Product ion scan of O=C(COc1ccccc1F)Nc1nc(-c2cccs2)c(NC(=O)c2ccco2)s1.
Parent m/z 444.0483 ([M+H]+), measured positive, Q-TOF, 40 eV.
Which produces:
291.014 999
196.001 938
95.013 624 C5H3O2+
304.022 300
125.040 63 C7H6FO+
153.978 58
290.016 48
245.038 41
122.007 34
246.046 33
274.995 32
195.005 31
